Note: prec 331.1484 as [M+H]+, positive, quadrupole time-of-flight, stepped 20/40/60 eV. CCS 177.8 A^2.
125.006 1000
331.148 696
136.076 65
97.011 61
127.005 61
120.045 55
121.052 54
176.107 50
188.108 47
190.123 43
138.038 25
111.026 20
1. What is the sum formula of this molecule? C18H22N2O2S
2. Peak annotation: 136.076 C8H10NO+; 125.006 C6H5OS+; 121.052 C7H7NO+; 120.045 C7H6NO+; 97.011 C5H5S+
3. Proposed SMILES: COc1ccccc1N1CCC(CNC(=O)c2ccc(C)s2)C1
